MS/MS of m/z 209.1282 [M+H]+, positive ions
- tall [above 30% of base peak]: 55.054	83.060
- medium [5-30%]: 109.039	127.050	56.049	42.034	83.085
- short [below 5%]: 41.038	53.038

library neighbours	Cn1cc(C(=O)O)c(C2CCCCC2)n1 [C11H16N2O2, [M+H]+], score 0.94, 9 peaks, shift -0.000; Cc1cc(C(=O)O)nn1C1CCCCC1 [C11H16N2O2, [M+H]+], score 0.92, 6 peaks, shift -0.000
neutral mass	208.1212
formula	C11H16N2O2
smiles	Cc1c(C(=O)O)cnn1C1CCCCC1
name	1-cyclohexyl-5-methyl-1H-pyrazole-4-carboxylic acid
instrument	Orbitrap ID-X
collision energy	NCE 60%
